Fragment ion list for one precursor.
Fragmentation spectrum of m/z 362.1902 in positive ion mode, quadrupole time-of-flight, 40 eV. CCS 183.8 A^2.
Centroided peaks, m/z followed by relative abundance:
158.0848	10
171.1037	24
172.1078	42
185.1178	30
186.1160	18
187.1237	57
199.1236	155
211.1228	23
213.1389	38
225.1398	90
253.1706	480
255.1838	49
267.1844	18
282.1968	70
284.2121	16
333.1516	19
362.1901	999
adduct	[M+H]+
formula	C19H27N3O2S
smiles	c12ccc(CCC)cc1c(N1CCCC(CNS(C)(=O)=O)C1)ccn2
